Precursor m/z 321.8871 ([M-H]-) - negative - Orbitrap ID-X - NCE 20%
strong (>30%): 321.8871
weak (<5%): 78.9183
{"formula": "C12H7Br2N", "smiles": "Brc1ccc2[nH]c3ccc(Br)cc3c2c1", "name": "3,6-Dibromocarbazole"}
